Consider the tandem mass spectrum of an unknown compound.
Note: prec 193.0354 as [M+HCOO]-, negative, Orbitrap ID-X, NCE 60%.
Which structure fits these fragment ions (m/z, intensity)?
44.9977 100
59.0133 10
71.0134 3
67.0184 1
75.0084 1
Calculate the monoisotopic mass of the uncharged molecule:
148.0372
What's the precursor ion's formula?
C6H9O7-
Dominant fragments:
71.0134 C3H3O2-; 59.0133 C2H3O2-; 44.9977 CHO2-
Identify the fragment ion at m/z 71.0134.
C3H3O2-
Identify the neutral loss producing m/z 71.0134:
C3H6O5
Which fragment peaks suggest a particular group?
59.0133 = acetate or sugar cross-ring ion
What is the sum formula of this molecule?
C5H8O5
Unsaturation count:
2
Identify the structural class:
Organic oxygen compounds > Organooxygen compounds > Carbohydrates and carbohydrate conjugates
Identify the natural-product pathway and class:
Carbohydrates / Saccharides / Monosaccharides
Detected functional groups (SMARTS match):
lactone, alcohol
Please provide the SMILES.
O=C1OC(CO)C(O)C1O
Name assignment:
D-Ribono-1,4-lactone
What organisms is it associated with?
Austrocedrus chilensis
